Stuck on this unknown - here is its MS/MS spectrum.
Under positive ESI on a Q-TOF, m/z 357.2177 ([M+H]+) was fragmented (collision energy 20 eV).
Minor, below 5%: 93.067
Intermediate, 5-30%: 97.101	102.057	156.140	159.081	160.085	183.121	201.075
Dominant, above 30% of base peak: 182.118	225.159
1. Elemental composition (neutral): C21H28N2O3
2. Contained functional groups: urea; benzene ring; furan
3. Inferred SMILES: Cc1c(C(C)NC(=O)N2CCOCC(C3CCC3)C2)oc2ccccc12
4. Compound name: 6-cyclobutyl-N-[(1R)-1-(3-methyl-1-benzofuran-2-yl)ethyl]-1,4-oxazepane-4-carboxamide
